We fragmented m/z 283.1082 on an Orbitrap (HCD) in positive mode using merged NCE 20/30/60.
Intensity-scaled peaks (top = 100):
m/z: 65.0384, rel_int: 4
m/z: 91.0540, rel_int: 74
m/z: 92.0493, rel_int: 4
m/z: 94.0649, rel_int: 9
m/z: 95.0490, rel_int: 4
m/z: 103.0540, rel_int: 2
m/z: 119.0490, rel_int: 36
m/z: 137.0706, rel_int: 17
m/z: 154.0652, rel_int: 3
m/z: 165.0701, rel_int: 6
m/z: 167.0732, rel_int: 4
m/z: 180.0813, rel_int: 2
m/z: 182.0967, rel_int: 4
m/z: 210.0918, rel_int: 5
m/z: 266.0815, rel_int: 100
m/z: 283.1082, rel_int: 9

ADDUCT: [M+H]+
NEUTRAL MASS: 282.1004
PRECURSOR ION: C16H15N2O3+
FRAGMENTS: 266.0815 C16H12NO3+, 210.0918 C14H12NO+, 182.0967 C13H12N+, 137.0706 C7H9N2O+, 119.0490 C8H7O+, 94.0649 C6H8N+, 92.0493 C6H6N+, 91.0540 C7H7+
NEUTRAL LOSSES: H3N (ammonia) to 266.0815
DIAGNOSTIC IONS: 91.0540 = benzyl/tropylium
FORMULA: C16H14N2O3
RDBE: 11
GROUPS: amide; benzene ring
SMILES: NC(=O)c1cccc(NC(=O)C2COc3ccccc32)c1
